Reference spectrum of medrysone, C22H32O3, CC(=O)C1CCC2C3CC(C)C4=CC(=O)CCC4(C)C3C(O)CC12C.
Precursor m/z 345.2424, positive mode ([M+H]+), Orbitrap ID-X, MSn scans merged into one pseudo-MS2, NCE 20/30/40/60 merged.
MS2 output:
(43.0178 545) = C2H3O+
(65.0386 228) = C5H5+
(85.0645 308) = C5H9O+
(91.0542 541) = C7H7+
(93.0697 159) = C7H9+
(97.0646 999) = C6H9O+
(105.0698 192) = C8H9+
(107.0854 194) = C8H11+
(115.0542 383) = C9H7+
(119.0854 160) = C9H11+
(135.0803 932) = C9H11O+
(137.0960 777) = C9H13O+
(141.0699 167) = C11H9+
(309.2216 178) = C22H29O+
(327.2318 261) = C22H31O2+
(345.2423 470) = C22H33O3+
